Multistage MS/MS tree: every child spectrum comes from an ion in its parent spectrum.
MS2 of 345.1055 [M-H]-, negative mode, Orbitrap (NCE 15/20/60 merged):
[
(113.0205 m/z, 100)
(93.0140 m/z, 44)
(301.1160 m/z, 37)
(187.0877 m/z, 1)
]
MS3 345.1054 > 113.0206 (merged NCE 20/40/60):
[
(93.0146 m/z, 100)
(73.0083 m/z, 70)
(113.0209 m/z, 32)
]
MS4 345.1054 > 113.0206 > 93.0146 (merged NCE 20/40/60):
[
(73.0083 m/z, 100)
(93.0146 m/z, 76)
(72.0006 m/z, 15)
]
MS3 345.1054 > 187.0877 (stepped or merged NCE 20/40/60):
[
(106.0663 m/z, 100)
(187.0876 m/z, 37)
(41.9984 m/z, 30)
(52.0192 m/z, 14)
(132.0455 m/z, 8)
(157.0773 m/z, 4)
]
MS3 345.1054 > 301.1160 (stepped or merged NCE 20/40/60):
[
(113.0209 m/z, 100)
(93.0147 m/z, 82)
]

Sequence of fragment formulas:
C18H15F2N2O3- -(C12H12N2O3)-> C6H3F2- -(FH)-> C6H2F-
C18H15F2N2O3- -(C7H4F2O2)-> C11H11N2O-
C18H15F2N2O3- -(CO2)-> C17H15F2N2O-
Formula: C18H16F2N2O3
Smiles: C1(CNC(=O)c2c(F)cccc2F)CN(c2ccc(C)cc2)C(=O)O1
